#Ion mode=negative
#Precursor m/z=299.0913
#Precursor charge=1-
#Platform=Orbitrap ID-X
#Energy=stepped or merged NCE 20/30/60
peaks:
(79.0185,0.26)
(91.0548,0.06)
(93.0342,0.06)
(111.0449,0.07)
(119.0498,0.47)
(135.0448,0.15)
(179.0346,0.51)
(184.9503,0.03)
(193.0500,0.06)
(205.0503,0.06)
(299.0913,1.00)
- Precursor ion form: [M-H]-
- Proposed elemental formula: C17H16O5
- Compound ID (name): Farrerol
- SMILES: Cc1c(O)c(C)c2c(c1O)C(=O)CC(c1ccc(O)cc1)O2
